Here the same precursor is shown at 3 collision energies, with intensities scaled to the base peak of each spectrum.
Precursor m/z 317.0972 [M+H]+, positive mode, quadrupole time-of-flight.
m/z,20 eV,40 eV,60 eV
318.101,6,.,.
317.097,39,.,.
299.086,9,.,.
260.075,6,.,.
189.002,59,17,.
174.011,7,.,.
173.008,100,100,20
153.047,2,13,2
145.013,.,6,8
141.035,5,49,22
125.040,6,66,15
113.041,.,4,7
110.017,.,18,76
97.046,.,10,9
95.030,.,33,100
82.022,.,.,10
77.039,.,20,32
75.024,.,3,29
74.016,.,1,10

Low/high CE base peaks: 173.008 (C7H6FO2S+) / 95.030 (C6H4F+).
Fragments	189.002 C7H6FO3S+, 173.008 C7H6FO2S+, 125.040 C7H6FO+, 110.017 C6H3FO+, 95.030 C6H4F+, 82.022 C5H3F+
Formula	C13H17FN2O4S
Smiles	COc1ccc(S(=O)(=O)NC2C(=O)NCC2(C)C)cc1F
